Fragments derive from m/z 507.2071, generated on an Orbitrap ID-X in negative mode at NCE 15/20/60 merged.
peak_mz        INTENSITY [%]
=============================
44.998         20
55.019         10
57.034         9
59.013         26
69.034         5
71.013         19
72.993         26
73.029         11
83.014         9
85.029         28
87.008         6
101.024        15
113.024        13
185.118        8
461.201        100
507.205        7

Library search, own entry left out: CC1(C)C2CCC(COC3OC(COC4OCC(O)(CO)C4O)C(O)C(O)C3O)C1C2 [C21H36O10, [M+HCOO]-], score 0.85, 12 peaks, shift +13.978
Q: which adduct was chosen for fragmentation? [M+HCOO]-
Formula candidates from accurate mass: C22H35FO7S (+0.3 ppm), C24H24F2N8 (-0.7 ppm), C21H34O11 (-2.6 ppm), C20H41Cl2O5P (+4.4 ppm); 96 CHNOPSFCl formulas within 5 ppm
Neutral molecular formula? C21H34O11
Precursor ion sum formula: C22H35O13-
Which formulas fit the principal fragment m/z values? 461.201 C21H33O11-, 113.024 C5H5O3-, 87.008 C3H3O3-, 73.029 C3H5O2-, 71.013 C3H3O2-, 59.013 C2H3O2-, 57.034 C3H5O-, 55.019 C3H3O-
